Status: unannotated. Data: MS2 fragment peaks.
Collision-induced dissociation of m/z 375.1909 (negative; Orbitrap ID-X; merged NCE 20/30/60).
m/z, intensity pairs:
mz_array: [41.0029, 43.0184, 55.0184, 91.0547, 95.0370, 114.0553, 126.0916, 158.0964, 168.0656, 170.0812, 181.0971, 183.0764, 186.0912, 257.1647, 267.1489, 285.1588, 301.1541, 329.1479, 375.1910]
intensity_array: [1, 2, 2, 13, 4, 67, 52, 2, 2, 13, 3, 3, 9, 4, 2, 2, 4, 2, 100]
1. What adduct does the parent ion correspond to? [M-H]-
2. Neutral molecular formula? C20H28N2O5
3. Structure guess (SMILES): CCOC(=O)C(CCc1ccccc1)NC(C)C(=O)N1CCCC1C(=O)O
4. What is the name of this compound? enalapril
